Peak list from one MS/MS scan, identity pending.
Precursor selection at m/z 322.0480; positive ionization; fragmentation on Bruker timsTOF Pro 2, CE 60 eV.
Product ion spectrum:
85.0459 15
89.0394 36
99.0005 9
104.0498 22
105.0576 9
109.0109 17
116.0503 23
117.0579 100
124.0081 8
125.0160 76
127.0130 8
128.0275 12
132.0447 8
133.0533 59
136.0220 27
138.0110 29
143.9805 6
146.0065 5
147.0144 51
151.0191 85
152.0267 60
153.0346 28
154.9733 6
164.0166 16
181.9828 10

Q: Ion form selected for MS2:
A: [M+H]+
Q: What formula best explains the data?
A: C13H14ClF2NO2S
Q: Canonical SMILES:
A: O=S(=O)(CC1CC(F)(F)C1)N1CCc2cc(Cl)ccc21
Q: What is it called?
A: 5-chloro-1-[(3,3-difluorocyclobutyl)methanesulfonyl]-2,3-dihydro-1H-indole
